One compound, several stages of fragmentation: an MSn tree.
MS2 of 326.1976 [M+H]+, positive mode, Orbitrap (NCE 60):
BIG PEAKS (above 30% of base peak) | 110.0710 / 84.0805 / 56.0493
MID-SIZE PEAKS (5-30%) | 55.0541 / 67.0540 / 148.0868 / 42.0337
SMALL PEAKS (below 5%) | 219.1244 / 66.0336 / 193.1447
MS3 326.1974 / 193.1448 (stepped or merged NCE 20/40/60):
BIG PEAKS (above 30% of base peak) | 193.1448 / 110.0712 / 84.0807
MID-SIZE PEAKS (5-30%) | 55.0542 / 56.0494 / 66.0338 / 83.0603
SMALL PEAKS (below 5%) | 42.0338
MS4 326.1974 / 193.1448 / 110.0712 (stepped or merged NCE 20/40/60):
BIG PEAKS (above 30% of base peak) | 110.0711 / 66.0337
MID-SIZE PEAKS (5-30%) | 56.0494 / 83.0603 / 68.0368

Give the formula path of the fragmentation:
C18H24N5O+, minus C8H7NO gives C10H17N4+, minus C5H9N gives C5H8N3+
Question: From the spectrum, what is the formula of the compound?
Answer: C18H23N5O
Question: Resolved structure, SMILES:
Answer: Cc1ccccc1NC(=O)N1CCC(N(C)c2ccncn2)CC1
